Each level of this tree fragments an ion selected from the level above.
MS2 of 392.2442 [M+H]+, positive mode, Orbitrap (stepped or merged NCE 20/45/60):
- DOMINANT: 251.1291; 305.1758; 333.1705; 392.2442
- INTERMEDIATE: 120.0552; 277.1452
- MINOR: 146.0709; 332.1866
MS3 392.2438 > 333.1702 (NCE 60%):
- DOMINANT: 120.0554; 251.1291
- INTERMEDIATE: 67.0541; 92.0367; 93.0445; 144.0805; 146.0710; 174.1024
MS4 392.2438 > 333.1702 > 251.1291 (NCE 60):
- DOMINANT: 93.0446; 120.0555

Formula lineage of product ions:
C23H30N5O+ -(C3H9N)-> C20H21N4O+ -(C5H6O)-> C15H15N4+
formula: C23H29N5O
name: 1-[2-(2,4-DIMETHYLPHENYL)PYRAZOLO[1,5-A]PYRAZIN-4-YL]-N-(PROPAN-2-YL)PIPERIDINE-4-CARBOXAMIDE
smiles: Cc1ccc(-c2cc3c(N4CCC(C(=O)NC(C)C)CC4)nccn3n2)c(C)c1
